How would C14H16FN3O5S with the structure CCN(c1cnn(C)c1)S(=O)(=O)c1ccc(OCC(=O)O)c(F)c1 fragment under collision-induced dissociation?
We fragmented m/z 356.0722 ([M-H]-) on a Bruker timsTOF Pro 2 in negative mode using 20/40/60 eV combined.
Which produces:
<mz_values>110.0178 120.0215 126.0122 173.9795 298.0677 308.0719</mz_values>
<intensity_values>29 2 32 23 100 9</intensity_values>
Ion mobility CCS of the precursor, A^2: 170.5
